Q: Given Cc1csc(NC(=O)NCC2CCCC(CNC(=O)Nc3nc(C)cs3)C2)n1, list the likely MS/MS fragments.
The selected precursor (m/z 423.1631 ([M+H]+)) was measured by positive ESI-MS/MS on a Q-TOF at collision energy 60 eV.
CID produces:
STRONG: 115.033 126.128 141.012 | MEDIUM: 67.054 73.011 88.022 109.101 114.001 143.010 | WEAK: 117.028 143.154
